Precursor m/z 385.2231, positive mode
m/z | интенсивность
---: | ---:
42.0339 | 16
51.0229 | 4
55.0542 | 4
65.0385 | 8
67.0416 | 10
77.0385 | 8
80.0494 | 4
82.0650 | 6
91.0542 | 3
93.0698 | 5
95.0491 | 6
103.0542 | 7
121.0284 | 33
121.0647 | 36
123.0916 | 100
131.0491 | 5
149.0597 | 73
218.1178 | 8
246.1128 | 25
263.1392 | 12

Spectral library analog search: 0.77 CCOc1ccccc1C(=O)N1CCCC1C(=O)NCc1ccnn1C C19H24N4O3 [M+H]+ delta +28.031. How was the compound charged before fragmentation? [M+H]+. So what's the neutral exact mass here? 384.2161. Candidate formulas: C21H36O2S2 (+0.4 ppm), C18H32ClF3N2O (+0.8 ppm), C21H28N4O3 (-0.8 ppm), C16H29ClN8O (+1.4 ppm), C16H37ClN4S2 (+2.6 ppm); 27 CHNOPSFCl formulas within 5 ppm. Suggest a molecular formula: C21H28N4O3. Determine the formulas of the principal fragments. 246.1128 C14H16NO3+; 149.0597 C9H9O2+; 123.0916 C7H11N2+; 121.0647 C8H9O+; 121.0284 C7H5O2+. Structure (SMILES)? CCOc1ccccc1C(=O)N1CCCC1C(=O)NC(C)c1cn(C)nc1C. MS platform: Orbitrap ID-X, MSn scans merged into one pseudo-MS2. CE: NCE 15/20/40/60 merged.
